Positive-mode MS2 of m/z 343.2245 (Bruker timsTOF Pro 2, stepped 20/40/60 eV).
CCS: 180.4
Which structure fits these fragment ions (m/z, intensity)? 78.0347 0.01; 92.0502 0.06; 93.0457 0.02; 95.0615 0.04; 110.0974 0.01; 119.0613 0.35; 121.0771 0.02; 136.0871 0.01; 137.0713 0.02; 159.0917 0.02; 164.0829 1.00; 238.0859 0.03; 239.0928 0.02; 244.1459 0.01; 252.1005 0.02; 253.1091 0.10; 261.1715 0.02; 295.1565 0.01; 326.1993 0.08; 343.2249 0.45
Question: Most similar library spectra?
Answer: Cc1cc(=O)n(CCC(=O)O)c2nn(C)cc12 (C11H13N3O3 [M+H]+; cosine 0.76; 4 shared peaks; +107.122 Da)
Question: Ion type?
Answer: [M+H]+
Question: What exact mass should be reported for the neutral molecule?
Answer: 342.2168
Question: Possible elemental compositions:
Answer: C18H26N6O (+1.2 ppm), C16H31N4O2P (-3.6 ppm), C20H35ClS (+7.1 ppm), C14H32ClFN4O2 (-7.5 ppm); 27 CHNOPSFCl formulas within 10 ppm
Question: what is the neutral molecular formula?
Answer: C18H26N6O
Question: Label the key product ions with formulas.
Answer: 326.1993 C18H24N5O+, 253.1091 C14H13N4O+, 164.0829 C8H10N3O+, 119.0613 C7H7N2+, 92.0502 C6H6N+
Question: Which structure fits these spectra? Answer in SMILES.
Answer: CN(CC1CCCN(C)C1c1ccnn1C)c1ccnc(C(N)=O)c1
Question: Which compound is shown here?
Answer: 4-[methyl({[(2R,3S)-1-methyl-2-(1-methyl-1H-pyrazol-5-yl)piperidin-3-yl]methyl})amino]pyridine-2-carboxamide
